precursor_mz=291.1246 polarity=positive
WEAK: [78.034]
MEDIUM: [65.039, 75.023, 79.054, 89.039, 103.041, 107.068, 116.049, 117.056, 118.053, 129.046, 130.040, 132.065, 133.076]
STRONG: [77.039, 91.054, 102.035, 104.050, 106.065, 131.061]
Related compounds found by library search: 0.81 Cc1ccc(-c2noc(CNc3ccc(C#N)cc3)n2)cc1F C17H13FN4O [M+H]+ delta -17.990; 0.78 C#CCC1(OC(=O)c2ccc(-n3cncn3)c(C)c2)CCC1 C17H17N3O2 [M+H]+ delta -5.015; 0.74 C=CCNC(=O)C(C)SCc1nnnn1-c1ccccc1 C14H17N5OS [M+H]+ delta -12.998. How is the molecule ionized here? [M+H]+. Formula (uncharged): C17H14N4O. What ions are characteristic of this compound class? 77.039 = phenyl. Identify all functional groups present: aniline nitrogen, nitrile, benzene ring. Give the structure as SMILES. Cc1ccccc1-c1noc(CNc2cccc(C#N)c2)n1. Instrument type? Bruker timsTOF Pro 2. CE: 60 eV. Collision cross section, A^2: 168.9.
